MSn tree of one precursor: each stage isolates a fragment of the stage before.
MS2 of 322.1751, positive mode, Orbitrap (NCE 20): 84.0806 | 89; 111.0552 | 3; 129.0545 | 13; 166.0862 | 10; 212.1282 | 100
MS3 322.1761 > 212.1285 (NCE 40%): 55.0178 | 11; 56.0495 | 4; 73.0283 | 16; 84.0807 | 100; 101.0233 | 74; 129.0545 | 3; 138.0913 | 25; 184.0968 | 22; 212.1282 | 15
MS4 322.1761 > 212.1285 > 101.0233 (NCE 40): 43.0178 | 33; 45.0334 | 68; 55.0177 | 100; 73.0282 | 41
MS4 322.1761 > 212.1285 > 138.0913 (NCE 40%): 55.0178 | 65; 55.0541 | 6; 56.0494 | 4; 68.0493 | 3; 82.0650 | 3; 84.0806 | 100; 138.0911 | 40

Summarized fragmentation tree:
C16H24N3O4+ -(C5H6N2O)-> C11H18NO3+ -(C7H13N)-> C4H5O3+
C16H24N3O4+ -(C5H6N2O)-> C11H18NO3+ -(C3H6O2)-> C8H12NO+
1. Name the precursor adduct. [M+H]+
2. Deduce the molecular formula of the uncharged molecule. C16H23N3O4
3. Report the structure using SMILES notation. CCOC(=O)CCC(=O)N1CCCC(Oc2ccnc(C)n2)C1
